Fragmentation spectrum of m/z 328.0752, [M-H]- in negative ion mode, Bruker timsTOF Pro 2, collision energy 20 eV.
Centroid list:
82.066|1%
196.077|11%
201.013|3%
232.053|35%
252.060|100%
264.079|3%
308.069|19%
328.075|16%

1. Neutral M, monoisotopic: 329.0830
2. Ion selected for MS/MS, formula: C15H16ClFNO4-
3. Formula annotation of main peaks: 308.069 C15H15ClNO4-; 252.060 C13H12ClFNO-; 232.053 C13H11ClNO-
4. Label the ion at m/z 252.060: C13H12ClFNO-
5. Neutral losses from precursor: FH (hydrogen fluoride) to 308.069
6. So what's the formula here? C15H17ClFNO4
7. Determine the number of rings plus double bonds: 7
8. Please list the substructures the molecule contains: carboxylic acid; amide; methoxy; benzene ring; pyrrolidine; aryl fluoride; aryl chloride
9. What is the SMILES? COCC1(C(=O)O)CCCN1C(=O)c1ccc(C)c(Cl)c1F
